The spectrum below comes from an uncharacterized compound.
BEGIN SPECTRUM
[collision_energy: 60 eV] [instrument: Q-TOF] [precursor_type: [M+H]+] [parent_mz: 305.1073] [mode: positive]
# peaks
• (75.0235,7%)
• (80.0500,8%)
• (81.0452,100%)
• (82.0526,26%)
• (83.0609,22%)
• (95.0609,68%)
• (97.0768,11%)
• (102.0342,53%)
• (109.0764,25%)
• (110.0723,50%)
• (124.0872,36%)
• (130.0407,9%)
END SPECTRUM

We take [M+H]+, so the intact neutral weighs 305.1073 - 1.0073 = 304.1000 Da.
Of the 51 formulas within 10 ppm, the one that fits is C14H16N4O2S (+2.1 ppm, RDBE 9).
Major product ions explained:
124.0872 C6H10N3+, loss of C8H7NO2S
110.0723 C5H8N3+, loss of C9H9NO2S
102.0342 C7H4N+, loss of C7H13N3O2S
95.0609 C5H7N2+, loss of C9H10N2O2S
81.0452 C4H5N2+, loss of C10H12N2O2S
Top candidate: 3-cyano-N-[(1-ethyl-1H-pyrazol-5-yl)methyl]-N-methylbenzene-1-sulfonamide, C14H16N4O2S, SMILES CCn1nccc1CN(C)S(=O)(=O)c1cccc(C#N)c1
